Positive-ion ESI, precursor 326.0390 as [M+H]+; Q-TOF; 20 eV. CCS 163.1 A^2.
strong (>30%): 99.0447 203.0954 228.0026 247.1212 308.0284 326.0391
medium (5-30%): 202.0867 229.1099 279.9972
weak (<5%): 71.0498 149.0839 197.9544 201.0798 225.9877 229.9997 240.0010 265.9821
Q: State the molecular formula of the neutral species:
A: C14H16BrNO3
Q: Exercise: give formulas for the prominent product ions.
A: 308.0284 C14H15BrNO2+; 279.9972 C12H11BrNO2+; 247.1212 C14H17NO3+; 229.1099 C14H15NO2+; 228.0026 C9H11BrNO+; 203.0954 C12H13NO2+; 202.0867 C12H12NO2+; 99.0447 C5H7O2+
Q: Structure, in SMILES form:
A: CC1CN(C(=O)C2CCOC2)c2cc(Br)ccc2O1
